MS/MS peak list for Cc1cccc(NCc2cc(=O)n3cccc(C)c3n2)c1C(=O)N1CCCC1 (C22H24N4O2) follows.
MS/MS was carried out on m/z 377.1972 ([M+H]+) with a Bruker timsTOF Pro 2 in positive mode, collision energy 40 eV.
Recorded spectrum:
# >30%
173.0715, 278.1298, 306.1241
# 5-30%
134.0608, 145.0765, 250.1347, 260.1182, 262.1345, 264.1142, 288.1137
# <5%
92.0507, 119.0610, 133.0768, 146.0609, 159.0563, 263.1057
Ion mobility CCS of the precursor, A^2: 185.1
